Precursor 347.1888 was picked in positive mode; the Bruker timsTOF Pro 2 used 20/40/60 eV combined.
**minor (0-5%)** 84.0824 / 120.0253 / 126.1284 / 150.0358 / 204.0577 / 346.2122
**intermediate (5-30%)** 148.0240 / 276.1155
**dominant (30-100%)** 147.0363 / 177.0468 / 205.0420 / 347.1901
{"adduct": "[M+H]+", "formula": "C18H23FN4O2", "precursor_ion": "C18H24FN4O2+", "fragments": "276.1155 C14H15FN3O2+, 205.0420 C10H6FN2O2+, 204.0577 C10H7FN3O+, 177.0468 C9H6FN2O+, 147.0363 C8H4FN2+", "smiles": "CC(CNC(=O)Cn1cnc2ccc(F)cc2c1=O)CN1CCCC1"}
